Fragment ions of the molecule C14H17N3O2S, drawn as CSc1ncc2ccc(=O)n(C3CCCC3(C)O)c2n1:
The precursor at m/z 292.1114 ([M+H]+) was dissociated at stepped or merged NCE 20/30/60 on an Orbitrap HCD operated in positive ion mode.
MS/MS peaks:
strong (>30%): 194.0382 [C8H8N3OS+]
medium (5-30%): 121.0395 164.0454 179.0149 [C7H5N3OS+] 292.1117 [C14H18N3O2S+]
weak (<5%): 81.0696 [C6H9+] 135.0552 274.1014 [C14H16N3OS+]
